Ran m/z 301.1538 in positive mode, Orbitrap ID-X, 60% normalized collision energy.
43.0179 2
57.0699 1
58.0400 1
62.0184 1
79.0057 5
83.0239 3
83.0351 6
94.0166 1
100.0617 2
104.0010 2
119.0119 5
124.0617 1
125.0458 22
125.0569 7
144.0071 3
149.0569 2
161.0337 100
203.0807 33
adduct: [M+H]+
neutral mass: 300.1465
formula: C12H21ClN6O
precursor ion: C12H22ClN6O+
fragments: 203.0807 C6H12ClN6+; 83.0239 C3H3N2O+
smiles: N(c1nc(Cl)nc(N(CCCC)NC(C)=O)n1)C(C)C
